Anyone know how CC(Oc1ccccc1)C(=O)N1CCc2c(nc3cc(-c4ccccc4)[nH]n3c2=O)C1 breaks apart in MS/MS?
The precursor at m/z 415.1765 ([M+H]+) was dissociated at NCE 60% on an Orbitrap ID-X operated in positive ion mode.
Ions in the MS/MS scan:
#m/z;int
265.1082;100
237.1134;18
238.0974;12
121.0646;8
210.1024;5
267.1238;5
293.1034;5
249.0895;5
